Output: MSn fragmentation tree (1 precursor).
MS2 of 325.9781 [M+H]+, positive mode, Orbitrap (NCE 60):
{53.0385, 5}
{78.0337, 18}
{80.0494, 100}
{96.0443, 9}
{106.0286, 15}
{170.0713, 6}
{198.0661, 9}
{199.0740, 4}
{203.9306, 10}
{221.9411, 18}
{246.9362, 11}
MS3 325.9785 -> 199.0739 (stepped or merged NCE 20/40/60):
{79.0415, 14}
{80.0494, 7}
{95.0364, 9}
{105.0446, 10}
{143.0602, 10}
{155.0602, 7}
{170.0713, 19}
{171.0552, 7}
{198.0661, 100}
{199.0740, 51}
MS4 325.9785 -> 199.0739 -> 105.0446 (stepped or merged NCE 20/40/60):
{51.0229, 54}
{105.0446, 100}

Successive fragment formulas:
C11H9IN3O+ -(I)-> C11H9N3O+ -(C5H4NO)-> C6H5N2+
Question: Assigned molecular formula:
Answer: C11H8IN3O
Question: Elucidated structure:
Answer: O=C(Nc1ccc(I)cn1)c1cccnc1
